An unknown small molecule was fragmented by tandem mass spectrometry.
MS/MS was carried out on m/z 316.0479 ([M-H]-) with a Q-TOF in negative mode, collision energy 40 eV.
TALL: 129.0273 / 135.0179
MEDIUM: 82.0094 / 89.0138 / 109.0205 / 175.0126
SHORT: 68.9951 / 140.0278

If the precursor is [M-H]-, then M = 316.0479 + 1.0073 = 317.0552 Da.
Mass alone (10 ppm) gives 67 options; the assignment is C13H11ClF3N3O, error +2.8 ppm, RDBE 8.
The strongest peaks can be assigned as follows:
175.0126 C6H2F3N2O-, loss of C7H8ClN
135.0179 C4H2F3N2-, loss of C9H8ClNO
129.0273 C5H3F2N2-, loss of C8H7ClFNO
109.0205 C5H2FN2-, loss of C8H8ClF2NO
89.0138 C5HN2-, loss of C8H9ClF3NO
Likely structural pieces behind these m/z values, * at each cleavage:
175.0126 *C(=O)Cn1ccc(C(F)(F)F)n1
135.0179 *n1ccc(C(F)(F)F)n1
With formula C13H11ClF3N3O, the structure that explains the spectrum is Cc1ccc(NC(=O)Cn2ccc(C(F)(F)F)n2)c(Cl)c1.
